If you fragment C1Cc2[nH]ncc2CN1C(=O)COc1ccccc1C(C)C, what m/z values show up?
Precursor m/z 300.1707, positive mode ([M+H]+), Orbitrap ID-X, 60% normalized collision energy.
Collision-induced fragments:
53.0384 60; 77.0383 65 C6H5+; 79.0539 146 C6H7+; 80.0492 456 C5H6N+; 91.0539 177 C7H7+; 94.0523 235 C5H6N2+; 95.0488 119 C6H7O+; 95.0601 651 C5H7N2+; 96.0679 288 C5H8N2+; 105.0444 129 C6H5N2+; 106.0522 319 C6H6N2+; 107.0488 202 C7H7O+; 107.0601 483 C6H7N2+; 109.0642 54 C7H9O+; 109.0757 158 C6H9N2+; 121.0645 210 C8H9O+; 122.0710 1000 C6H8N3+; 124.0866 172 C6H10N3+; 136.0867 143 C7H10N3+; 138.0785 64
